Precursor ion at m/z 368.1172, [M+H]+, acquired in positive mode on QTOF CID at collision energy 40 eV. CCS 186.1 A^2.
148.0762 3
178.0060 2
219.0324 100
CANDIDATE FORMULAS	C15H15F2N5O4 (+1.9 ppm), C20H18ClN3O2 (+3.2 ppm), C12H19F2N5O4S (-7.2 ppm); 108 CHNOPSFCl formulas within 10 ppm
FORMULA	C20H18ClN3O2
PRECURSOR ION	C20H19ClN3O2+
SMILES	COc1ccc2c(c1)CCN2C(=O)c1cn(C)nc1-c1ccccc1Cl
